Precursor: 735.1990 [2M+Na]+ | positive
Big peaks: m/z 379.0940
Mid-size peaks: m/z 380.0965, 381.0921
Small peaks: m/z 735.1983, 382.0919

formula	C15H20N2O6S
instrument	Bruker timsTOF Pro 2
collision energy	20 eV
ccs	272.6
